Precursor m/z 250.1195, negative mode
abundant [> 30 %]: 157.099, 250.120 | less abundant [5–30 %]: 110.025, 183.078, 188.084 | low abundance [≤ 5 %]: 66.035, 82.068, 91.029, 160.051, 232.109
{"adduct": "[M-H]-", "candidate_formulas": "C12H17N3O3 (-0.9 ppm), C7H18ClN7O (+2.6 ppm), C12H20ClF2N (+6.1 ppm); 9 CHNOPSFCl formulas within 10 ppm", "formula": "C12H17N3O3", "precursor_ion": "C12H16N3O3-", "fragments": "188.084 C10H10N3O-, 183.078 C8H11N2O3-, 160.051 C8H6N3O-, 157.099 C7H13N2O2-, 110.025 C5H4NO2-", "groups": "amide, methoxy, pyrrolidine", "smiles": "COCC1(C(N)=O)CCCN1C(=O)c1cc[nH]c1", "instrument": "Bruker timsTOF Pro 2", "collision_energy": "20 eV", "ccs": "156.7"}
